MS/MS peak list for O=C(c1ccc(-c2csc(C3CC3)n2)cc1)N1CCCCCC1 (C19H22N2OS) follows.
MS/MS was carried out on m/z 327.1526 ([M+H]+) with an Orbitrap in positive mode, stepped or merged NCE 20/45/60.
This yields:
327.1525/100 "C19H23N2OS+";
228.0479/69 "C13H10NOS+";
200.0528/30 "C12H10NS+";
55.0542/18 "C4H7+";
126.0912/7 "C7H12NO+";
83.0854/5 "C6H11+";
167.0729/5 "C12H9N+";
98.0963/4 "C6H12N+";
199.0450/3 "C12H9NS+"
